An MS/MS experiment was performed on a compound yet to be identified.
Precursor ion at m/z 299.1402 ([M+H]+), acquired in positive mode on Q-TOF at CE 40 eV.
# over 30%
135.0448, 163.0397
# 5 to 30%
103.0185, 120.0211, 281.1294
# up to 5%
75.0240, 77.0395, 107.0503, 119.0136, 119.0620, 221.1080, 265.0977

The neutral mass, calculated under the [M+H]+ assumption, is 299.1402 - 1.0073 = 298.1329 Da.
10 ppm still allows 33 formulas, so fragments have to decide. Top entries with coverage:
C10H18N8OS +1.7 ppm, 100%
C17H18N2O3 +4.0 ppm, 98%
C11H19N6O2P +7.4 ppm, 100%
Tie-break: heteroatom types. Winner C17H18N2O3 (+4.0 ppm, RDBE 10); runner-up C10H18N8OS needs more element kinds.
Fragment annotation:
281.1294 C17H17N2O2+, loss of water (H2O)
265.0977 C16H13N2O2+, loss of CH6O
221.1080 C15H13N2+, loss of C2H6O3
163.0397 C9H7O3+, loss of C8H12N2
135.0448 C8H7O2+, loss of C9H12N2O
120.0211 C7H4O2+, loss of C10H15N2O
107.0503 C7H7O+, loss of C10H12N2O2
103.0185 C7H3O+, loss of C10H16N2O2
77.0395 C6H5+, loss of C11H14N2O3; phenyl
Bond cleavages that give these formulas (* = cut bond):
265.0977 *C(=O)c1cccc(C(=O)Nc2ccccc2N(C)C)c1
163.0397 *C(=O)c1cccc(C(=O)OC)c1
135.0448 *c1cccc(C(=O)OC)c1
120.0211 *OC(=O)c1cccc(*)c1
Confirmed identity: methyl 3-{[2-(dimethylamino)phenyl]carbamoyl}benzoate, C17H18N2O3, c1ccc(C(=O)OC)cc1C(=O)Nc1ccccc1N(C)C
